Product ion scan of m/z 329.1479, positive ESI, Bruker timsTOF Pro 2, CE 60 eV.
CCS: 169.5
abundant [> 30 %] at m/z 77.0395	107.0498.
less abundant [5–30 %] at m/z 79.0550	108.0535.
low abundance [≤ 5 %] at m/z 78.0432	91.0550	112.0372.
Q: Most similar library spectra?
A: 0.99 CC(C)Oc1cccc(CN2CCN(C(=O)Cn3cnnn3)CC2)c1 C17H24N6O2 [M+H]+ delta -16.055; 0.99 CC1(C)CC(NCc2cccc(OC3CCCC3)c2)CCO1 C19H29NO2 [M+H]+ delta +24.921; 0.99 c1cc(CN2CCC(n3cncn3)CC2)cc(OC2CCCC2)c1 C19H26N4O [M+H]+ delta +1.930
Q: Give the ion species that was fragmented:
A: [M+H]+
Q: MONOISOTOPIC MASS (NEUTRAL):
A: 328.1399
Q: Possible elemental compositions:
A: C16H19F3N2O2 (+2.3 ppm), C19H18F2N2O (+5.8 ppm), C13H23F3N2O2S (-8.0 ppm), C19H16N6 (-9.2 ppm); 50 CHNOPSFCl formulas within 10 ppm
Q: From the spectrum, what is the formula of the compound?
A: C16H19F3N2O2
Q: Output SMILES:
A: O=C1C(N(Cc2cccc(O)c2)C2CC2)CCN1CC(F)(F)F
